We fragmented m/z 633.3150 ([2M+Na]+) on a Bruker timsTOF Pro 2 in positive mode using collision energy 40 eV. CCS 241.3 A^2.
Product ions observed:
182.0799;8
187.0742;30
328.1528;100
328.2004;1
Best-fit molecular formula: C17H23NO4. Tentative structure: Cc1ccc(C)c(CC(=O)N(CC(=O)O)C2CCOCC2)c1.
